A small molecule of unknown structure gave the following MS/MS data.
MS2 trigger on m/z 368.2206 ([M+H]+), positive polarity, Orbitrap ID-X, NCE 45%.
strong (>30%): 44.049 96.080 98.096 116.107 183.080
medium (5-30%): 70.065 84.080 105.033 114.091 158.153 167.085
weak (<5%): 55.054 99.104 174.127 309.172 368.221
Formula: C23H29NO3
Smiles: CCCOC(C(=O)OC1CCN(C)CC1)(c1ccccc1)c1ccccc1
Name: Propiverine
